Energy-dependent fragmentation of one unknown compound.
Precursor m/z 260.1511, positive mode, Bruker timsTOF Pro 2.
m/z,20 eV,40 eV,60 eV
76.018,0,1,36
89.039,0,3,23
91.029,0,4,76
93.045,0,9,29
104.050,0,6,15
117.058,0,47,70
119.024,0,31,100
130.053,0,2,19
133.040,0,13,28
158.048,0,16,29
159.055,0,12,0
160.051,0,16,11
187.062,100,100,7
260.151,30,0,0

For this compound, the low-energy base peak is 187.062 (C9H7N4O+) and the high-energy base peak is 119.024 (C6H3N2O+).
What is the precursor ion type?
[M+H]+
What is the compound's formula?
C13H17N5O
Resolved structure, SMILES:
CC(C)CNC(=O)Nc1ccc(-n2cccn2)nc1
What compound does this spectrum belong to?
3-(2-methylpropyl)-1-[6-(1H-pyrazol-1-yl)pyridin-3-yl]urea
